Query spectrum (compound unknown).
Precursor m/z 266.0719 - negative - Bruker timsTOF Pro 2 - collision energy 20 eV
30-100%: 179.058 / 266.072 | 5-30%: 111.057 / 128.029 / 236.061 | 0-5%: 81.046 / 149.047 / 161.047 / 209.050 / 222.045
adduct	[M-H]-
neutral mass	267.0790
fragments	236.061 C9H10N5OS-; 222.045 C8H8N5OS-; 128.029 C4H6N3S-; 111.057 C5H7N2O-
formula	C10H13N5O2S
rdbe	7
groups	amide; alcohol; pyrazole
smiles	c1(NC(=O)c2cnn(CCO)c2)nnc(CC)s1
